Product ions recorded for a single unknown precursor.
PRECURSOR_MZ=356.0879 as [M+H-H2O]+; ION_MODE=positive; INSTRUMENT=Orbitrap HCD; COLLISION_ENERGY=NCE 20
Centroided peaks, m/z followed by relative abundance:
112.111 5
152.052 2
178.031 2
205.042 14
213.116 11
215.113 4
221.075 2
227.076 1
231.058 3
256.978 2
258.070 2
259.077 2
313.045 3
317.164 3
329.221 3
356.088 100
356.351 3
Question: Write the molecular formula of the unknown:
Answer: C18H19N3O2S2
Question: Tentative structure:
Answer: O=C(c1nc2ccccc2s1)N1CCN(CC(O)c2cccs2)CC1
